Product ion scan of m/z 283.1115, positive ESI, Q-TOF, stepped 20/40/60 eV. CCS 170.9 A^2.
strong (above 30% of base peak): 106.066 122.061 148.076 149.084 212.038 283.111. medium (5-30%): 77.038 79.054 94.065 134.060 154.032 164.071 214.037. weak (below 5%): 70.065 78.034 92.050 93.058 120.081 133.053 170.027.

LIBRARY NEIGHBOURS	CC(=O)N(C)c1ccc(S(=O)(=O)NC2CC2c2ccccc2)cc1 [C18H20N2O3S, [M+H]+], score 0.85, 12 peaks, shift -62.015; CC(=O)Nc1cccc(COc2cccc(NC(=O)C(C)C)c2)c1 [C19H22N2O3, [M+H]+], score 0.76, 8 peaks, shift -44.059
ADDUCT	[M+H]+
NEUTRAL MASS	282.1038
CANDIDATE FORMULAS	C13H15F5O (-0.3 ppm), C13H18N2O3S (+1.5 ppm), C11H20F2N2S2 (+2.2 ppm), C7H19N6O2PS (+5.1 ppm), C9H17F2N4O2P (-5.3 ppm); 31 CHNOPSFCl formulas within 10 ppm
FORMULA	C13H18N2O3S
DIAGNOSTIC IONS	77.038 = phenyl
SMILES	N(C)(C(C)=O)c1ccc(S(=O)(=O)NC2(C)CC2)cc1
NAME	N-methyl-N-{4-[(1-methylcyclopropyl)sulfamoyl]phenyl}acetamide
